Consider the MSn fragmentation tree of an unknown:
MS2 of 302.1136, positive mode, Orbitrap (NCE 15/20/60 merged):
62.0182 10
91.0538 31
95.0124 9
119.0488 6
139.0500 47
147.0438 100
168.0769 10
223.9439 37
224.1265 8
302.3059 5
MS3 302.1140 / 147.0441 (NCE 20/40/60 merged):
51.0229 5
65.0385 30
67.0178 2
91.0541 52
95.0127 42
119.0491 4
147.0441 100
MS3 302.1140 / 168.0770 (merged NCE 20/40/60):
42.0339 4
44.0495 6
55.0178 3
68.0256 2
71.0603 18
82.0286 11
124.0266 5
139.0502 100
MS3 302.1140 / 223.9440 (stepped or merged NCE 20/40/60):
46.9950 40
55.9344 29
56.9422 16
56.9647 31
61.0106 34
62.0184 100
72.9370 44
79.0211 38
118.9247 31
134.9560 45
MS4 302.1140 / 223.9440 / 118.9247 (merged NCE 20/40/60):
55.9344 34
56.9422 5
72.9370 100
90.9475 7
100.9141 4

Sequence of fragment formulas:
C15H16N3O4+, minus C6H9N3O2 gives C9H7O2+
C15H16N3O4+, minus C8H6O2 gives C7H10N3O2+
{"adduct": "[M+H]+", "formula": "C15H15N3O4", "smiles": "COc1nn(C)cc1C(=O)NCc1ccc(-c2ccco2)o1"}
